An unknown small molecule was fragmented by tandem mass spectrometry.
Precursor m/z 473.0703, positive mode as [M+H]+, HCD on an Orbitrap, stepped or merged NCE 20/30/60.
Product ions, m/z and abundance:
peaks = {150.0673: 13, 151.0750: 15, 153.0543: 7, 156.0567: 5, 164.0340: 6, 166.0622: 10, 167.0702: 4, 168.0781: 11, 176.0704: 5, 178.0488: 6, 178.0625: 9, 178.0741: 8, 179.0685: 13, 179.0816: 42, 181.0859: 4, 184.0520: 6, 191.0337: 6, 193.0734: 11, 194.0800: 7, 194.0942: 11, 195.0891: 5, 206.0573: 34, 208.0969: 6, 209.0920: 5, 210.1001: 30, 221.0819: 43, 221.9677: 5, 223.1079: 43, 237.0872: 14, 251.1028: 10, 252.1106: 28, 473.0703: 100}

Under [M+H]+, neutral M equals 473.0703 - 1.0073 = 472.0630 Da.
The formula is C22H21BrN2O5 (-0.8 ppm, RDBE 13).
Fragments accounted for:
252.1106 C12H16N2O4+, loss of C10H6BrO
237.0872 C11H13N2O4+, loss of C11H9BrO
223.1079 C11H15N2O3+, loss of C11H7BrO2
210.1001 C10H14N2O3+, loss of C12H8BrO2
179.0816 C9H11N2O2+, loss of C13H11BrO3
151.0750 C9H11O2+, loss of C13H11BrN2O3
150.0673 C9H10O2+, loss of C13H12BrN2O3
Structural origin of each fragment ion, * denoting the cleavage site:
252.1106 *CC(=O)NN=Cc1cc(OC)c(OC)cc1OC
237.0872 *C(=O)NN=Cc1cc(OC)c(OC)cc1OC
210.1001 *NN=Cc1cc(OC)c(OC)cc1OC
These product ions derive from COc1cc(OC)c(OC)cc1C=NNC(=O)COc1ccc2ccccc2c1Br, molecular formula C22H21BrN2O5.
